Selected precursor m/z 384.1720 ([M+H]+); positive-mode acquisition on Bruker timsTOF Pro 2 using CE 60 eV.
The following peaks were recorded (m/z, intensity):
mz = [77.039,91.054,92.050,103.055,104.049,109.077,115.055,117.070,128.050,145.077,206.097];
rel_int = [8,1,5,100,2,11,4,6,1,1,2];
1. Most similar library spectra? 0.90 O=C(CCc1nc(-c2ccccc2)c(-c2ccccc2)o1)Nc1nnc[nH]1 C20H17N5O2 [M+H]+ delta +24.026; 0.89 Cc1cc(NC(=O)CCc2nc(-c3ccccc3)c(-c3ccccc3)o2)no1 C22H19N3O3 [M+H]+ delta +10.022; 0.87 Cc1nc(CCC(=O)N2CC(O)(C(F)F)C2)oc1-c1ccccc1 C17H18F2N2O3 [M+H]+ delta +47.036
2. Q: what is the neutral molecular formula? C24H21N3O2
3. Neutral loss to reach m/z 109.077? C18H13NO2
4. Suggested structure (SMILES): Cc1ccnc(NC(=O)CCc2nc(-c3ccccc3)c(-c3ccccc3)o2)c1
